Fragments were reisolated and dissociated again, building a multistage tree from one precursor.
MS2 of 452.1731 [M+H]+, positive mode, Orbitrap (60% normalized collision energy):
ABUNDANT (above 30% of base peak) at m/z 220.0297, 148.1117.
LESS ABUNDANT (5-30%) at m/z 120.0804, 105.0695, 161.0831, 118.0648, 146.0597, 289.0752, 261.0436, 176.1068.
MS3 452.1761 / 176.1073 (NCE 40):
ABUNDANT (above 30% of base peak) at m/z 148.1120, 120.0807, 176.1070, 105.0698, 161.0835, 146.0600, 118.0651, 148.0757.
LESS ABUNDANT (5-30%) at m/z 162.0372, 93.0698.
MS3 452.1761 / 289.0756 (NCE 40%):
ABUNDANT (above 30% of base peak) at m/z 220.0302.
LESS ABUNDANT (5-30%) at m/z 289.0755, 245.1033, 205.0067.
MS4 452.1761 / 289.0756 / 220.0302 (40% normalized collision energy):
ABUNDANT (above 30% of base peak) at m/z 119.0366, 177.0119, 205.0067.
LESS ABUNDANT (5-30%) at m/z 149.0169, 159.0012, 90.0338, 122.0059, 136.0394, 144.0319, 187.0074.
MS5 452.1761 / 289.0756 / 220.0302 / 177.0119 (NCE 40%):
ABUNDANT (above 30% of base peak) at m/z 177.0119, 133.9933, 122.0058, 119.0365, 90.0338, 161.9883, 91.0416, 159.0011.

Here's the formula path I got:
C23H26N5O3S+, minus C12H12N4O2S gives C11H14NO+
C23H26N5O3S+, minus C10H13NO gives C13H13N4O2S+
Q: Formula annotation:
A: C23H25N5O3S
Q: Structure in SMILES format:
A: CCN(C(=O)CSc1nc2cc(OC)c(OC)cc2c2nc(C)nn12)c1cccc(C)c1
